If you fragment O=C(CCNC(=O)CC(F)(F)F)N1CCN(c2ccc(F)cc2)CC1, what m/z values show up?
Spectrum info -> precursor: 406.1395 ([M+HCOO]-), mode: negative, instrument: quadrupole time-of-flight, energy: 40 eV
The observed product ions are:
**minor, below 5%** 95.0301 [C6H4F-]	136.0584 [C5H8F2NO-]	221.1199
**moderate, 5-30%** 179.0972 [C10H12FN2-]	179.1008 [C7H13F2N2O-]	221.1077
**major, above 30% of base peak** 126.0173 [C3H3F3NO-]
CCS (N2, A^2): 191.0
